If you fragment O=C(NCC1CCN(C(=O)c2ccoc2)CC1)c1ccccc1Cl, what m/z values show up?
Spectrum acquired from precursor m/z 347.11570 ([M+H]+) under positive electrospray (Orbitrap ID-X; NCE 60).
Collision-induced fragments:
95.01235 ... 999
138.99411 ... 892
98.09601 ... 133
129.00977 ... 22
